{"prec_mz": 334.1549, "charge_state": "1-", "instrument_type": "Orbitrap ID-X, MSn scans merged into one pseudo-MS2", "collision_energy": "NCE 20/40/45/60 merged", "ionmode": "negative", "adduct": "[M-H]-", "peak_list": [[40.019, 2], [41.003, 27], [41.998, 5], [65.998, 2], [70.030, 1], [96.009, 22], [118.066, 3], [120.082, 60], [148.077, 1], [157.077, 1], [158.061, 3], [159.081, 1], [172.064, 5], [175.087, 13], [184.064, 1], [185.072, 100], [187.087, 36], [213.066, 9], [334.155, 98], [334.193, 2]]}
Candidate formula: C20H21N3O2. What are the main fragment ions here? 187.087 C11H11N2O-; 185.072 C11H9N2O-; 175.087 C10H11N2O-; 120.082 C8H10N-; 41.003 C2HO-. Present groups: amide; benzene ring; pyrazole. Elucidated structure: c1(NC(=O)Cn2[nH]c(-c3ccc(C)cc3)cc2=O)ccc(C)c(C)c1. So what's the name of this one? N-(3,4-DIMETHYLPHENYL)-2-[3-(4-METHYLPHENYL)-5-OXO-2,5-DIHYDRO-1H-PYRAZOL-1-YL]ACETAMIDE.
